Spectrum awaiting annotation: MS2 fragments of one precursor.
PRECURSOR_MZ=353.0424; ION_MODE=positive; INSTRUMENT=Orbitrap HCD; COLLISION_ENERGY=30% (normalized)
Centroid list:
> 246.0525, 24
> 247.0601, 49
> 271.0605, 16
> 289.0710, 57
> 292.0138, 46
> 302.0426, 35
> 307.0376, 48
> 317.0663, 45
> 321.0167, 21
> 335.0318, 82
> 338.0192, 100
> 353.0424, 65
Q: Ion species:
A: [M+H]+
Q: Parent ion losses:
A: CH3 (a methyl radical) to 338.0192, H2O (water) to 335.0318, ClH (hydrogen chloride) to 317.0663
Q: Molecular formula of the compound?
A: C16H13ClO7
Q: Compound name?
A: (1R)-2-chloro-1,7-dihydroxy-3,9-dimethoxy-1-methylbenzo[c]chromene-4,6-dione
Q: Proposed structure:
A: COC1=C(Cl)C(C)(O)c2c(oc(=O)c3c(O)cc(OC)cc23)C1=O
Q: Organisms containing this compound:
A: Rhizopycnis vagum
